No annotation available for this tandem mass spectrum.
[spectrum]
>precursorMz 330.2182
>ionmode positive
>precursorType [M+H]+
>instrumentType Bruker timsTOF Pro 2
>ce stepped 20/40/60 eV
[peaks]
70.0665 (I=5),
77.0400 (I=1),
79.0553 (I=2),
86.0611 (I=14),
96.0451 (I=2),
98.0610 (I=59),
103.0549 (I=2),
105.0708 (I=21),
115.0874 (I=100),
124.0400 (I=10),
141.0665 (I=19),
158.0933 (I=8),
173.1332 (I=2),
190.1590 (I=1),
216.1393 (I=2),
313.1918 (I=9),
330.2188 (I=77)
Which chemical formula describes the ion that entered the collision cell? C19H28N3O2+. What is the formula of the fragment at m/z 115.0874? C5H11N2O+. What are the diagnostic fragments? 70.0665 = pyrrolinium (proline/pyrrolidine immonium). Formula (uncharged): C19H27N3O2. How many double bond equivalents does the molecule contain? 8. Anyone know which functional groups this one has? amide; urea; benzene ring; pyrrolidine. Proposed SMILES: Cc1cccc(C2(CNC(=O)N3CCC(C(N)=O)C3)CCCC2)c1.
